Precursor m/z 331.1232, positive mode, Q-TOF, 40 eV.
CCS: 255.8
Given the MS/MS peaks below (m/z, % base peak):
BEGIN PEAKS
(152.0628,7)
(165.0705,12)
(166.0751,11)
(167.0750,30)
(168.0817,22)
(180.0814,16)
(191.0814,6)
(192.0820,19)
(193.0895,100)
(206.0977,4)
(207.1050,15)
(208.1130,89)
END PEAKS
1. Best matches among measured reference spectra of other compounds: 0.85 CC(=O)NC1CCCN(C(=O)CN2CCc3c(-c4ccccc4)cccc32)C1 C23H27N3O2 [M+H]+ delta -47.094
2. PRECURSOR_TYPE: [M+H]+
3. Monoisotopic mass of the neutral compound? 330.1150
4. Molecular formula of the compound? C16H18N4O2S
5. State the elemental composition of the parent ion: C16H19N4O2S+
6. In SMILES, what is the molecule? CC(C)(NS(C)(=O)=O)c1cn(-c2cccc3ccccc23)nn1
